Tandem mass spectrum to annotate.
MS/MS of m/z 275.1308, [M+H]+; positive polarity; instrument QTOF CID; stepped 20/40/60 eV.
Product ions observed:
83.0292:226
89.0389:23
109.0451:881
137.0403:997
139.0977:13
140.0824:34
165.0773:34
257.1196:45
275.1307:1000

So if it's [M+H]+, the molecule itself is 275.1308 - 1.0073 = 274.1235 Da.
Elemental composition C14H15FN4O (+1.9 ppm, RDBE 9), picked from 21 formulas within 10 ppm.
Diagnostic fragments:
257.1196 C14H14FN4+, loss of water (H2O)
165.0773 C7H9N4O+, loss of C7H7F
137.0403 C8H6FO+, loss of C6H10N4
109.0451 C7H6F+, loss of C7H10N4O; fluorobenzyl
Each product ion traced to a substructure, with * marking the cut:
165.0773 *C(=O)Nc1nnc2n1CCCC2
137.0403 *C(=O)c1ccc(C)c(F)c1
109.0451 *c1ccc(C)c(F)c1
Result: 3-fluoro-4-methyl-N-{5H,6H,7H,8H-[1,2,4]triazolo[4,3-a]pyridin-3-yl}benzamide | C14H15FN4O | Cc1ccc(C(=O)Nc2nnc3n2CCCC3)cc1F
